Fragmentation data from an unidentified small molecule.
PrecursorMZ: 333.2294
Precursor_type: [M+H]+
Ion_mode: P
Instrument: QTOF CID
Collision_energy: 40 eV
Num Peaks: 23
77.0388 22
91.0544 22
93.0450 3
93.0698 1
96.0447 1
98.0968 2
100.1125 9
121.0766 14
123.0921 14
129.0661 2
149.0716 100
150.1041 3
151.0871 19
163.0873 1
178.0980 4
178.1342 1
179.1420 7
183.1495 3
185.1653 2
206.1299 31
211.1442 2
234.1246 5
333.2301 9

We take [M+H]+, so the intact neutral weighs 333.2294 - 1.0073 = 332.2221 Da.
Accurate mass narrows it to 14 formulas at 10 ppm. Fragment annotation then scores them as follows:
C11H28N10S +0.6 ppm, 35%
C18H28N4O2 +2.7 ppm, 98%
C13H29ClN8 +5.3 ppm, 62%
C11H25FN10O +7.3 ppm, 47%
Peak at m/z 129.0661: consistent with C5H9N2O2+ from C18H28N4O2, impossible for C13H29ClN8.
Chosen: C18H28N4O2. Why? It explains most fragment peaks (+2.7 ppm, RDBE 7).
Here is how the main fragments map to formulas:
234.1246 C12H16N3O2+, loss of C6H13N
206.1299 C11H16N3O+, loss of C7H13NO
151.0871 C8H11N2O+, loss of C10H18N2O
149.0716 C8H9N2O+, loss of C10H20N2O
123.0921 C7H11N2+, loss of C11H18N2O2
121.0766 C7H9N2+, loss of C11H20N2O2
100.1125 C6H14N+, loss of C12H15N3O2
Formula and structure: C18H28N4O2; C(C)N(CC(=O)N1CCCCCC1)C(=O)c1cc(CC)nnc1C
